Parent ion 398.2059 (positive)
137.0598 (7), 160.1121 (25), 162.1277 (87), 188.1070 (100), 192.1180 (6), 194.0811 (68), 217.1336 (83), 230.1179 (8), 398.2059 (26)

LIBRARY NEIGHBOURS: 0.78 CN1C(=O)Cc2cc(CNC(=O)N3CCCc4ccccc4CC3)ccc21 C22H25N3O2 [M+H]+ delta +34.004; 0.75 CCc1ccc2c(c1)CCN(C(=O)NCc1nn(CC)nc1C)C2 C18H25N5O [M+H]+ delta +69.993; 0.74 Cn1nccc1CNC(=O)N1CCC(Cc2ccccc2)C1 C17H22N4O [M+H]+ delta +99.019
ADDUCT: [M+H]+
CANDIDATE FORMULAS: C15H32FN5O2S2 (+1.2 ppm), C16H28N7O3P (-1.3 ppm), C17H28ClN7O2 (-1.7 ppm), C22H27N3O4 (-3.9 ppm); 36 CHNOPSFCl formulas within 5 ppm
FORMULA: C22H27N3O4
PRECURSOR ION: C22H28N3O4+
FRAGMENTS: 230.1179 C14H16NO2+, 217.1336 C13H17N2O+, 194.0811 C10H12NO3+, 188.1070 C12H14NO+, 162.1277 C11H16N+, 160.1121 C11H14N+, 137.0598 C8H9O2+
RDBE: 11
SMILES: COc1cc(CNC(=O)N2CCCC2Cc2ccccc2)ccc1OCC(N)=O
INSTRUMENT: Orbitrap ID-X
COLLISION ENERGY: NCE 20
